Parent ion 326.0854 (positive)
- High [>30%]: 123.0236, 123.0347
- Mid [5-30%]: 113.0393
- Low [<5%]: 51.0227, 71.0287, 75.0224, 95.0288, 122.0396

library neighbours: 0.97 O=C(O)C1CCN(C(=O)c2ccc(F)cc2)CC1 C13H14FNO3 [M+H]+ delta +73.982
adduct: [M+H]+
neutral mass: 325.0775
formula: C16H9F2N5O
precursor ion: C16H10F2N5O+
smiles: Fc1ccc(-c2nc(-c3cn(-c4ccc(F)cc4)nn3)no2)cc1
instrument: Orbitrap ID-X
collision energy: NCE 60
